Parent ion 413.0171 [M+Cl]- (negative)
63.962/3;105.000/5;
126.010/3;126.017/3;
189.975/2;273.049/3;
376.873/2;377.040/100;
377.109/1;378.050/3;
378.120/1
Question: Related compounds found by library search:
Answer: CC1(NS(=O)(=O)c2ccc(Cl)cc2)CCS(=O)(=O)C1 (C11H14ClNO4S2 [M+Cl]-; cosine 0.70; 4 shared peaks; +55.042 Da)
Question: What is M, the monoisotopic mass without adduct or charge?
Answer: 378.0475
Question: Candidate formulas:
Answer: C14H19ClN2O4S2 (+0.6 ppm), C14H13F3N2O5S (-5.4 ppm), C14H16ClFN2O5S (+6.5 ppm), C14H19ClF4OS2 (-6.6 ppm); 195 CHNOPSFCl formulas within 10 ppm
Question: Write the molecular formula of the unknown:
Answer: C14H19ClN2O4S2
Question: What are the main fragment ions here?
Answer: 377.040 C14H18ClN2O4S2-, 105.000 C3H5O2S-, 63.962 O2S-
Question: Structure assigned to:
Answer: 2-chloro-N-[(3R)-1-(cyclopropanesulfonyl)piperidin-3-yl]benzene-1-sulfonamide
Question: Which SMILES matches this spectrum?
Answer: C1CC1S(=O)(=O)N1CCCC(NS(=O)(=O)c2ccccc2Cl)C1
Question: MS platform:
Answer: Bruker timsTOF Pro 2
Question: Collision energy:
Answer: 20/40/60 eV combined
Question: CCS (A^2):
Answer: 185.4
